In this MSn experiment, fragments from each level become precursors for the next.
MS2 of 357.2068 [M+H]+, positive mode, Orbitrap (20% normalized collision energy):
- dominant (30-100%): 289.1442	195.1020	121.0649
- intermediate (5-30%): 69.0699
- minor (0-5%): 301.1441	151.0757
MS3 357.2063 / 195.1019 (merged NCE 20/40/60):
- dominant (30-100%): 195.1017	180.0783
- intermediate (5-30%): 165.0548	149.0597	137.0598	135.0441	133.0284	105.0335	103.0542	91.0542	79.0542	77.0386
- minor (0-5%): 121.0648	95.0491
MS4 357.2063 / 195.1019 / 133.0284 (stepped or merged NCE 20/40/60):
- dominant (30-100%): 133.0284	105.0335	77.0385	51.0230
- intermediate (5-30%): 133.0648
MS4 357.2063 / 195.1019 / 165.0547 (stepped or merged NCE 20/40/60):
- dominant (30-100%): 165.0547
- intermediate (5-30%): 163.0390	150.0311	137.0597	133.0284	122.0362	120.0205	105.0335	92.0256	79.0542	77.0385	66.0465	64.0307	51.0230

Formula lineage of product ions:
C22H29O4+, minus C11H14O gives C11H15O3+, minus C3H10O gives C8H5O2+
C22H29O4+, minus C11H14O gives C11H15O3+, minus C2H6 gives C9H9O3+
What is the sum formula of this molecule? C22H28O4
Write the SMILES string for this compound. COc1cc(CCc2ccc(OCC=C(C)C)cc2)cc(OC)c1OC
